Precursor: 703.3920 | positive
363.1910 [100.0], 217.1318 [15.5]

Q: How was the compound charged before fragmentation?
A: [2M+Na]+
Q: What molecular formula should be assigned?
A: C18H24N6O
Q: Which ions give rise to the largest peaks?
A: 363.1910 C18H24N6NaO+; 217.1318 C11H18N2NaO+
Q: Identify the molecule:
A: 1-[2-(cyclohex-1-en-1-yl)ethyl]-3-[1-(1-phenyl-1H-1,2,3,4-tetrazol-5-yl)ethyl]urea
Q: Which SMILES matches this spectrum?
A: CC(NC(=O)NCCC1=CCCCC1)c1nnnn1-c1ccccc1
Q: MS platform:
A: Bruker timsTOF Pro 2
Q: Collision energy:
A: 40 eV
Q: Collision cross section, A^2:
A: 269.6
